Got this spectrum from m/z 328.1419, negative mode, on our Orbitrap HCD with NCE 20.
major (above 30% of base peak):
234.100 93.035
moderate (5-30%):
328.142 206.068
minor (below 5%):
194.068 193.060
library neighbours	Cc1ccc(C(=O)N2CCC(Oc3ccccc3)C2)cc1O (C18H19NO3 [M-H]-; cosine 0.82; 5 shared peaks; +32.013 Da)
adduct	[M-H]-
neutral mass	329.1488
candidate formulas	C13H28FNO3S2 (-0.9 ppm), C16H19N5O3 (+1.2 ppm), C9H25ClN7O2P (-1.2 ppm), C11H22F3N5OS (-1.6 ppm), C15H24ClN3O3 (-4.4 ppm); 18 CHNOPSFCl formulas within 5 ppm
formula	C16H19N5O3
groups	benzene ring; imidazole; pyrimidine
smiles	Cn1c(=O)c2c(nc(N)n2CCCOc2ccccc2)n(C)c1=O
